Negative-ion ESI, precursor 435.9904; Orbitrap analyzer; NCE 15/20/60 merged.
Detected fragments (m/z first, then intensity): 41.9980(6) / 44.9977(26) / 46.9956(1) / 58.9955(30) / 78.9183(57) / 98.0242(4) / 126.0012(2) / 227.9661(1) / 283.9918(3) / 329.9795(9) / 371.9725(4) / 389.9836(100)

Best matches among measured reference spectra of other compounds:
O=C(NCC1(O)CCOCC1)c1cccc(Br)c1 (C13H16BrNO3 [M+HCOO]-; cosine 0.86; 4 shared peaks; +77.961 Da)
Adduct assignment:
[M+HCOO]-
How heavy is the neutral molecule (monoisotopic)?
390.9911
Give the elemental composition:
C14H18BrNO3S2
DBE:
6
What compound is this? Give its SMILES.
O=C(NCC1(O)CSCCSC1)c1cc(OC)ccc1Br
